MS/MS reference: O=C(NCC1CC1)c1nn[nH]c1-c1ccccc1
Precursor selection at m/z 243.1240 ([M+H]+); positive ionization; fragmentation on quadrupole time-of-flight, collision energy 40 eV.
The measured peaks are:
INTENSE, above 30% of base peak: 172.051 [C9H6N3O+],89.039,116.050,104.050,91.055. MODERATE, 5-30%: 118.066,106.066,77.039 [C6H5+],144.045,143.037,117.058,128.063. FAINT, below 5%: 79.054 [C6H7+],115.055,103.055,130.029,127.055,130.066,167.073,154.065.
CCS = 153.8
